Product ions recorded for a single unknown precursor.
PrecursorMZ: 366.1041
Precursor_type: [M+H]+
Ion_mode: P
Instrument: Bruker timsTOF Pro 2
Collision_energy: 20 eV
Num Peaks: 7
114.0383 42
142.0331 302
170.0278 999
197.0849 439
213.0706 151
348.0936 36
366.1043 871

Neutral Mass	365.0965
Formula	C17H20ClN3O2S
Groups	amide; secondary amine; benzene ring; piperazine; thiazole; aryl chloride
Smiles	Cc1sc(=O)n(CC(=O)N2CCNCC2c2ccccc2Cl)c1C
Name	3-{2-[2-(2-chlorophenyl)piperazin-1-yl]-2-oxoethyl}-4,5-dimethyl-2,3-dihydro-1,3-thiazol-2-one
